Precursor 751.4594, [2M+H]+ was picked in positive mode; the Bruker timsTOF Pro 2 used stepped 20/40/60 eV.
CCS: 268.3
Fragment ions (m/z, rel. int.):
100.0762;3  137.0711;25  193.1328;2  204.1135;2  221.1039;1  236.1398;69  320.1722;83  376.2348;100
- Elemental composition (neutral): C19H29N5O3
- Resolved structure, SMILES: n1nc(C2CC(OC)CN2C(=O)c2cc(C(C)C)n(C(C)(C)C)n2)oc1C
